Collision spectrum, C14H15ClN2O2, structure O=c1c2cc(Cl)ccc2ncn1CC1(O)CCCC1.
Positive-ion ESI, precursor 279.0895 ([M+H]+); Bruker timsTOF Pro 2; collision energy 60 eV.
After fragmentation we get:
mz	Abund	annotation
90.0344	212
99.0001	283
100.0187	94
111.0004	408
126.0115	720
135.9958	332
138.0114	336
154.0066	388
163.0066	225	C8H4ClN2+
181.0173	999	C8H6ClN2O+
